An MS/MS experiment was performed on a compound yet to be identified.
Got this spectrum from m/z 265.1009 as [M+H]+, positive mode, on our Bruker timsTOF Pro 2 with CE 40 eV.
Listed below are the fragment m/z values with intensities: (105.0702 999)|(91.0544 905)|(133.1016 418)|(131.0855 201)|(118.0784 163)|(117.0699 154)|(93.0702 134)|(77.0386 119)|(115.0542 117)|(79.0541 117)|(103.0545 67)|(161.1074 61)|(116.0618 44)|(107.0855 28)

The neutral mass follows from [M+H]+ as 265.1009 - 1.0073 = 264.0936 Da.
Mass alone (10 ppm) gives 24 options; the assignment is C13H16N2O2S, error +1.4 ppm, RDBE 7.
Reading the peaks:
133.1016 C10H13+, loss of C3H4N2O2S
131.0855 C10H11+, loss of C3H6N2O2S
118.0784 C9H10+, loss of C4H7N2O2S
117.0699 C9H9+, loss of C4H8N2O2S
115.0542 C9H7+, loss of C4H10N2O2S
79.0541 C6H7+, loss of C7H10N2O2S
77.0386 C6H5+, loss of C7H12N2O2S; phenyl
The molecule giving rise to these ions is CC(C)(C)c1ccc(S(=O)(=O)n2cccn2)cc1 (C13H16N2O2S).
